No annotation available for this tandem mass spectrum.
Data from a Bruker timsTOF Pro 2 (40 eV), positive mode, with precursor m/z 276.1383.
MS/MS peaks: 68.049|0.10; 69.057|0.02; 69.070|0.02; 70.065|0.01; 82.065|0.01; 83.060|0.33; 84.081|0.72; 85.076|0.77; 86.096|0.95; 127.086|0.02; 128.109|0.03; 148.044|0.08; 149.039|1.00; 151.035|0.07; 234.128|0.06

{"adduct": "[M+H]+", "formula": "C11H21N3O3S", "smiles": "C1CCCN(S(=O)(=O)N2CCN(C(C)=O)CC2)C1"}
